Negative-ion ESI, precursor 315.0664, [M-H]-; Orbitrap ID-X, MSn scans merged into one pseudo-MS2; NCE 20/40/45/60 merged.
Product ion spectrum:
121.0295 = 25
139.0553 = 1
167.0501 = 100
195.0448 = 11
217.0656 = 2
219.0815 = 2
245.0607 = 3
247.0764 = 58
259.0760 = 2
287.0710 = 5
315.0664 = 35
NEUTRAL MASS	316.0736
PRECURSOR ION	C20H11O4-
FRAGMENTS	195.0448 C13H7O2-; 167.0501 C12H7O-; 121.0295 C7H5O2-
FORMULA	C20H12O4
RDBE	15
GROUPS	ester, benzene ring
SMILES	c1ccc2c(c1)ccc1oc(=O)c(C(=O)Oc3ccccc3)cc12
